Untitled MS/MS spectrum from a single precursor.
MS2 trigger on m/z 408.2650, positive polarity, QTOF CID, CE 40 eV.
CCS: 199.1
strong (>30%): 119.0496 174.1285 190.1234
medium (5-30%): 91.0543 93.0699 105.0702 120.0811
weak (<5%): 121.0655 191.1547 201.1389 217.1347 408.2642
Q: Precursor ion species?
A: [M+H]+
Q: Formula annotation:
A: C25H33N3O2
Q: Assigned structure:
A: Cc1cccc(C(=O)NC(C(=O)NCc2ccccc2CN2CCCC2)C(C)C)c1
